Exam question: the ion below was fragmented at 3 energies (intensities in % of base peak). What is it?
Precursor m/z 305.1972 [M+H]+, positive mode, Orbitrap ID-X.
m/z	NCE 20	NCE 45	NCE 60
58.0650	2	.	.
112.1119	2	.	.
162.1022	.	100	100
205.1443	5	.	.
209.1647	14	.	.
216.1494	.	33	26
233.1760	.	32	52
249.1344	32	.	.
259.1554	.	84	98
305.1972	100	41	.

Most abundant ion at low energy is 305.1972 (C16H25N4O2+); at high energy it is 162.1022 (C9H12N3+).
{"formula": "C16H24N4O2", "smiles": "CCOC(=O)NC1CCN(c2ncnc3c2CCCC3)CC1", "name": "ethyl N-[1-(5,6,7,8-tetrahydroquinazolin-4-yl)piperidin-4-yl]carbamate"}
